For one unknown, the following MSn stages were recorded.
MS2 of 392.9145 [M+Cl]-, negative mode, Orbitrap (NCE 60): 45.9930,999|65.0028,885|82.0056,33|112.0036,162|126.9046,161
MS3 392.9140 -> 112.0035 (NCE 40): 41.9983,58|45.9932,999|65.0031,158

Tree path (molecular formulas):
C11H7ClIN2O4- -(C7H5ClINO)-> C4H2NO3-
formula: C11H7IN2O4
smiles: O=C(Nc1ccc(I)cc1)c1ccc([N+](=O)[O-])o1
